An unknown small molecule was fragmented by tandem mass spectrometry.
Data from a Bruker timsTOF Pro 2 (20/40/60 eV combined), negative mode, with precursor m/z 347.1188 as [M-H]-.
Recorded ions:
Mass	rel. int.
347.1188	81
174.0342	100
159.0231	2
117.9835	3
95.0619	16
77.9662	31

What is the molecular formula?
C16H20N4O3S
List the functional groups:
alcohol; sulfonamide; benzene ring; indole; pyrazole
Tentative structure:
CCn1cc(S(=O)(=O)NC(CO)Cc2c[nH]c3ccccc23)cn1
